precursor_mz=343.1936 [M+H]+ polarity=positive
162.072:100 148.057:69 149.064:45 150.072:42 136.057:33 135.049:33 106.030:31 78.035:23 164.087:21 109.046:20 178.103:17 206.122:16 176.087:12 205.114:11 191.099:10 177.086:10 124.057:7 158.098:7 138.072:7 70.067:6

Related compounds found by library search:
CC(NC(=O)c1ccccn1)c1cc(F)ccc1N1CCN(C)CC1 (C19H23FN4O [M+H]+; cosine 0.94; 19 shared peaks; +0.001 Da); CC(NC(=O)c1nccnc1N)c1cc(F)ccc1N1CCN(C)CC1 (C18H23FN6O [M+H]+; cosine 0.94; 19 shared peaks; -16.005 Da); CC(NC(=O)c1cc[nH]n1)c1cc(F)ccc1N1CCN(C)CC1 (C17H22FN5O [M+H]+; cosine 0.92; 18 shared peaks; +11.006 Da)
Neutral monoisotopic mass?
342.1856
State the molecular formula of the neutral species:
C19H23FN4O
Fragmentation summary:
162.072 C10H9FN+, 150.072 C9H9FN+, 149.064 C9H8FN+, 148.057 C9H7FN+, 136.057 C8H7FN+
Best-matching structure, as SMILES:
CC(NC(=O)c1ccncc1)c1cc(F)ccc1N1CCN(C)CC1
Which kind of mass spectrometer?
Bruker timsTOF Pro 2
Energy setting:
60 eV
CCS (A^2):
182.7
